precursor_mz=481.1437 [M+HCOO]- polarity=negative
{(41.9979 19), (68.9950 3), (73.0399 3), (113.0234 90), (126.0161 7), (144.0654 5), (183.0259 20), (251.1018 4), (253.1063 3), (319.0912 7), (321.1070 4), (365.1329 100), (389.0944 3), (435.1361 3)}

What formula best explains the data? C18H23F3N2O7
Major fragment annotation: 365.1329 C15H20F3N2O5-, 321.1070 C13H16F3N2O4-, 319.0912 C13H14F3N2O4-, 41.9979 CNO-
Substructure-indicative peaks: 41.9979 = cyanate
Candidate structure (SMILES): CCOC(=O)C1C(c2cc(OC)c(OC)c(OC)c2)NC(=O)N(C)C1(O)C(F)(F)F
Which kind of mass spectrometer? Orbitrap ID-X
Collision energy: 20% (normalized)
